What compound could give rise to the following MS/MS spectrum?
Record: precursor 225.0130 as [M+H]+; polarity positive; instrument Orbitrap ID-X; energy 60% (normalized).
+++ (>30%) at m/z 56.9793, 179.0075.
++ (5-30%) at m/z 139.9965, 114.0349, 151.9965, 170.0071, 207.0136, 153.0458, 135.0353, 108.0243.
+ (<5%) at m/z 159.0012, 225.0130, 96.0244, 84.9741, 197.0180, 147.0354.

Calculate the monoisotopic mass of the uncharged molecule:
224.0056
Characteristic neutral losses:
CO (carbon monoxide) to 197.0180; CH2O2 (formic acid (or H2O + CO)) to 179.0075
Give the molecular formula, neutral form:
C9H5FN2O2S
List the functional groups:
carboxylic acid; pyridine; thiazole; aryl fluoride
Molecular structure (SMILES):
O=C(O)c1csc(-c2ncccc2F)n1
Name:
2-(3-fluoropyridin-2-yl)-1,3-thiazole-4-carboxylic acid
